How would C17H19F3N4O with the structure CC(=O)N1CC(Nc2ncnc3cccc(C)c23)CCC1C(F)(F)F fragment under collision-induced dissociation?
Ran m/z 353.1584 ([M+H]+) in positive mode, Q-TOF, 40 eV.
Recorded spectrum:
{"masses": [353.1580, 311.1482, 194.0793, 160.0875, 152.0688, 143.0608, 132.0627],
 "heights": [11, 4, 15, 34, 100, 2, 3],
 "assignment": ["C17H20F3N4O+", "C15H18F3N4+", "C8H11F3NO+", "", "C6H9F3N+", "C9H7N2+", "C6H8F2N+"]}
Ion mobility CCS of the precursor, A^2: 181.3
